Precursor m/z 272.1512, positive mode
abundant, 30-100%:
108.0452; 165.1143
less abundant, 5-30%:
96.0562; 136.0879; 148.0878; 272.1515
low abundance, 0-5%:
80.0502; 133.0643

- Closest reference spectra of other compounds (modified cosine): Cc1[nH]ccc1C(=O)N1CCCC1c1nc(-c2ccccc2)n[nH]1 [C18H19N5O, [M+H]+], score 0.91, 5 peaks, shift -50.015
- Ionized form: [M+H]+
- What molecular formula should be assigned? C14H17N5O
- From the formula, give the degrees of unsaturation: 9
- Enter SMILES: Cc1[nH]ccc1C(=O)N1CCCC1c1ccc(N)nn1
- MS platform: Bruker timsTOF Pro 2
- Energy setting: stepped 20/40/60 eV
- CCS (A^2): 162.8
